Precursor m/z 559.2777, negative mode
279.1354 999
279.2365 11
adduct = [2M-H]-
formula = C14H20N2O4
fragments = 279.1354 C14H19N2O4-
instrument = Bruker timsTOF Pro 2
collision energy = 20 eV
ccs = 231.8
